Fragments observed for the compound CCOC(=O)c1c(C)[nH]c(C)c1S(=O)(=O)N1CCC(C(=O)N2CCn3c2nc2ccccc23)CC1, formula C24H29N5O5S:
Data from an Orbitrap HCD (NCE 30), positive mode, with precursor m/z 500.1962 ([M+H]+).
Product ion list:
dominant (over 30%): m/z 160.0871 / 269.1400 / 454.1547
intermediate (5 to 30%): m/z 267.0800 / 267.1238 / 268.1324 / 295.0750 / 331.0865
